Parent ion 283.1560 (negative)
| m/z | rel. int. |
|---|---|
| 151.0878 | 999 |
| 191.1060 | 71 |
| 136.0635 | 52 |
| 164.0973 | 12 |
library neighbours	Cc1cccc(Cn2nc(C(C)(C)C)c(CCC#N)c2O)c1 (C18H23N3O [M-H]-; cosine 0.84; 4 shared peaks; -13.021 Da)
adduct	[M-H]-
neutral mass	284.1637
formula	C16H20N4O
groups	nitrile; pyridine; pyrazole
name	3-{3-tert-butyl-5-hydroxy-1-[(pyridin-3-yl)methyl]-1H-pyrazol-4-yl}propanenitrile
smiles	CC(C)(C)c1nn(Cc2cccnc2)c(O)c1CCC#N
instrument	Bruker timsTOF Pro 2
collision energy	40 eV
ccs	172.8
